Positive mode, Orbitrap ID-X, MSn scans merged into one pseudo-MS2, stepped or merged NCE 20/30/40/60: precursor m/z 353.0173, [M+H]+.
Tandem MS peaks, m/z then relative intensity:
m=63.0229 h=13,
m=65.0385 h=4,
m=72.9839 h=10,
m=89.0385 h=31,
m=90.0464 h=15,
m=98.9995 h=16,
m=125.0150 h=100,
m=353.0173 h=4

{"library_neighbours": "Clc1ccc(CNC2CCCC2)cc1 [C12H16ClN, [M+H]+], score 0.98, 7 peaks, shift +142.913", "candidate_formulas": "C13H9FN4O3S2 (0.0 ppm), C15H13ClN2O2S2 (-1.9 ppm), C9H18Cl2N2O4S2 (+4.3 ppm); 77 CHNOPSFCl formulas within 5 ppm", "formula": "C15H13ClN2O2S2", "fragments": "125.0150 C7H6Cl+, 90.0464 C7H6+, 89.0385 C7H5+", "smiles": "Cc1ccc2c(c1)NC(SCc1ccccc1Cl)=NS2(=O)=O"}
